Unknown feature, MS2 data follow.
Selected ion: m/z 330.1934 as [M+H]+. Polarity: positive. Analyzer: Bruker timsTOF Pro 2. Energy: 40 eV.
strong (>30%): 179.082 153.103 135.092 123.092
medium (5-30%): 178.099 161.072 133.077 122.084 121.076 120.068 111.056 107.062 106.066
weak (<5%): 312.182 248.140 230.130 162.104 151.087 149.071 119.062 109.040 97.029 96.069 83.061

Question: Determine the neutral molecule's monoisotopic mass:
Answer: 329.1852
Question: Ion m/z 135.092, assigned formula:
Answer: C8H11N2+
Question: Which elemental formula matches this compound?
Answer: C17H23N5O2
Question: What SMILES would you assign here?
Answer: CN(C)c1cc(CNC(=O)C2CCOC2c2nccn2C)ccn1
